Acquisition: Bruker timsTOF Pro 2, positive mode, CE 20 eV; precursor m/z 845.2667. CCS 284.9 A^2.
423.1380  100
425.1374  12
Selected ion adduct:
[2M+H]+
What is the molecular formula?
C23H22N2O4S
Proposed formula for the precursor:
C46H45N4O8S2+
